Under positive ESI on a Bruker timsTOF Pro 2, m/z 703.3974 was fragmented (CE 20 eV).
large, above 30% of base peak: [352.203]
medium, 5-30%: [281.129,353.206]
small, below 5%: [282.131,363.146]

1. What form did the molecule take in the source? [2M+H]+
2. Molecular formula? C21H25N3O2
3. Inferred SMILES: O=C(Cc1ccccc1)NCC(=O)Nc1ccc(CN2CCCC2)cc1
